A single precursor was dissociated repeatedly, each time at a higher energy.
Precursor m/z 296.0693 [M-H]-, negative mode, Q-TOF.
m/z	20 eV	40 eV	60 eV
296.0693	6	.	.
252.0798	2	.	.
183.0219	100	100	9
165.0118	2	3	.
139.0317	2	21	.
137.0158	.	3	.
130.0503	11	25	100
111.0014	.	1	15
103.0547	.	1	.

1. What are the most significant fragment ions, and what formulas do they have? 139.0317 C8H8Cl-; 130.0503 C5H8NO3-; 111.0014 C6H4Cl-
2. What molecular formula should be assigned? C14H16ClNO4
3. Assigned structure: c1cc(Cl)ccc1CCC(=O)N1CCOCC1C(=O)O
